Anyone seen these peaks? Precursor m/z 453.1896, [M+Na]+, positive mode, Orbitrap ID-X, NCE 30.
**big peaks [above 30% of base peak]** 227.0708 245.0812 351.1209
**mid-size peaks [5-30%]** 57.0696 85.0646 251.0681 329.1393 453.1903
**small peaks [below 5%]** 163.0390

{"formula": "C24H30O7", "smiles": "CC(C)CC(=O)OC1c2c(ccc3ccc(=O)oc23)OC(C)(C)C1OC(=O)CC(C)C"}
